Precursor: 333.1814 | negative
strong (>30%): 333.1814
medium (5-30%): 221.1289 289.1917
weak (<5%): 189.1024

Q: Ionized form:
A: [M-H]-
Q: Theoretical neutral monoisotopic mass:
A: 334.1893
Q: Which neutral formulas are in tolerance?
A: C18H26N2O4 (-1.7 ppm), C19H27FN2S (+2.3 ppm), C18H29ClF2O (+3.5 ppm), C17H29F2O2P (+4.0 ppm); 12 CHNOPSFCl formulas within 5 ppm
Q: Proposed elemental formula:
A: C18H26N2O4
Q: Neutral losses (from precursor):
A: CO2 (carbon dioxide) to 289.1917
Q: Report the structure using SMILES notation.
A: CC(C)C1CN(C(C)C(=O)NCc2ccc(C(=O)O)cc2)CCO1
Q: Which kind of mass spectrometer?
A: Orbitrap ID-X
Q: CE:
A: NCE 20
